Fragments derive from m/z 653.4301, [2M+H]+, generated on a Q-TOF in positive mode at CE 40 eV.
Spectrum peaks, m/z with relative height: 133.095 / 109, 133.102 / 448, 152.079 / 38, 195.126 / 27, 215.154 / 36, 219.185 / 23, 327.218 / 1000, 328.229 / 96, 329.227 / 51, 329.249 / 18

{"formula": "C19H26N4O", "precursor_ion": "C38H53N8O2+", "fragments": "327.218 C19H27N4O+; 215.154 C14H19N2+; 133.102 C10H13+", "smiles": "Cc1[nH]ncc1C(=O)N1CCN(Cc2ccc(C(C)C)cc2)CC1", "name": "1-(5-methyl-1H-pyrazole-4-carbonyl)-4-{[4-(propan-2-yl)phenyl]methyl}piperazine"}
